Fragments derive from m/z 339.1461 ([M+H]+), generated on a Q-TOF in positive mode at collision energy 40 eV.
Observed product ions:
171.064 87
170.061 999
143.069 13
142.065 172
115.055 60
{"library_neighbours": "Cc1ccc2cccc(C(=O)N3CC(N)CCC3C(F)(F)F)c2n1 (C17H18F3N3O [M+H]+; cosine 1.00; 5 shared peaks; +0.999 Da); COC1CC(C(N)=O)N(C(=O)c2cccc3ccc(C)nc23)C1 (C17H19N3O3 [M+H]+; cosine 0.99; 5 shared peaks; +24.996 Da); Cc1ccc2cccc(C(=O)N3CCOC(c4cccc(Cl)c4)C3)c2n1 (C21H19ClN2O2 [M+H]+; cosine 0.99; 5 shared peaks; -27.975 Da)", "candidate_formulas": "C10H20ClFN8O2 (+1.9 ppm), C17H26Cl2F2 (+2.5 ppm), C18H18N4O3 (+2.8 ppm), C15H22ClF3N2O (+4.6 ppm), C13H24FN2O5P (-5.5 ppm); 53 CHNOPSFCl formulas within 10 ppm", "formula": "C18H18N4O3", "fragments": "170.061 C11H8NO+; 142.065 C10H8N+", "smiles": "Cc1ccc2cccc(C(=O)N3CCOC(c4nnc(C)o4)C3)c2n1", "name": "2-methyl-8-[2-(5-methyl-1,3,4-oxadiazol-2-yl)morpholine-4-carbonyl]quinoline"}
